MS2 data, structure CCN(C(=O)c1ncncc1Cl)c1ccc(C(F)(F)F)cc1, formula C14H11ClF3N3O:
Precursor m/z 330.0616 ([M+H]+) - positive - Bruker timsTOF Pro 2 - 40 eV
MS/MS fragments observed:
s (>30%): 85.9800 112.9907. m (5-30%): 174.0532. w (<5%): 140.9853 170.0781 188.0687 198.0528.
Ion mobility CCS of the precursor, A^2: 167.5
